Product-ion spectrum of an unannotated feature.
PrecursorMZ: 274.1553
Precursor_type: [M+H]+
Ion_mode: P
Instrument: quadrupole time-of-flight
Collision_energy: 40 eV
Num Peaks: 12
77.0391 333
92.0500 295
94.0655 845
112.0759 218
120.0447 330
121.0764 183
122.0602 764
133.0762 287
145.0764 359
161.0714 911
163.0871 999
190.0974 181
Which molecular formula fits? C15H19N3O2. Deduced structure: Cc1ncc(C(=O)N2CC(O)C3(CC3)C2)c(C2CC2)n1.
